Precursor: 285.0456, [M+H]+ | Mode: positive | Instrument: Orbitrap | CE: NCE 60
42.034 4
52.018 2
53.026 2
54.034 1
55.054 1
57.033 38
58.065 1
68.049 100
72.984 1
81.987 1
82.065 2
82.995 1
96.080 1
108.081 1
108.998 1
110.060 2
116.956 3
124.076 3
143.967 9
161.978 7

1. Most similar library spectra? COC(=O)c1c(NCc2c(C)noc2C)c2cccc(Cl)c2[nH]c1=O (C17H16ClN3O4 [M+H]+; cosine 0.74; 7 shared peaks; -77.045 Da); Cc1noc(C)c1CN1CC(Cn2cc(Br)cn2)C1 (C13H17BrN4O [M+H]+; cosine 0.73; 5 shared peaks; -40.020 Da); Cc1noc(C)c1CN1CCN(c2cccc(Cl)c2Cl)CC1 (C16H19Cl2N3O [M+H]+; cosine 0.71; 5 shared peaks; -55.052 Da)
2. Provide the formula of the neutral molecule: C12H13ClN2O2S
3. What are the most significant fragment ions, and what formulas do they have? 161.978 C5H5ClNOS+; 143.967 C5H3ClNS+; 124.076 C7H10NO+; 68.049 C4H6N+
4. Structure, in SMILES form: CCc1onc(C)c1C[S+]([O-])c1ncccc1Cl
